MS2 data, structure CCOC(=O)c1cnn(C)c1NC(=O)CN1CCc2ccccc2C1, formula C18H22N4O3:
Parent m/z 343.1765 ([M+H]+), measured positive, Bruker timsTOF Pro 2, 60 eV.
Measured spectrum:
Big peaks (over 30%): 146.097 [C10H12N+],117.071 [C9H9+]
Mid-size peaks (5 to 30%): 131.074 [C9H9N+],115.055 [C9H7+],119.087 [C9H11+],144.081 [C10H10N+],136.051 [C6H6N3O+],105.071 [C8H9+],130.066 [C9H8N+],91.055 [C7H7+]
Small peaks (up to 5%): 129.071 [C10H9+],124.051 [C5H6N3O+],103.055 [C8H7+],172.077 [C11H10NO+]
